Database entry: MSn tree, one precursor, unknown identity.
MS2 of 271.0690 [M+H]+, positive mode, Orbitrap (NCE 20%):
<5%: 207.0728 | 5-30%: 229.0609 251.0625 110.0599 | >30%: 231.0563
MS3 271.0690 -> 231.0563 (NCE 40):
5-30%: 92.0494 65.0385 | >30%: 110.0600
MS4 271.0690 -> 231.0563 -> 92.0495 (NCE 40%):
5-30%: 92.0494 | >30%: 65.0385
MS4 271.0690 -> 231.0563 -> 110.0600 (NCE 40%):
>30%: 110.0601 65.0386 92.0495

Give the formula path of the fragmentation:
C12H10F3N2O2+ -(F2H2)-> C12H8FN2O2+ -(C6H2FNO2)-> C6H6N+
Question: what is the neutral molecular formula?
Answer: C12H9F3N2O2
Question: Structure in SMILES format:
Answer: O=C(O)c1cn(Cc2ccccn2)cc1C(F)(F)F
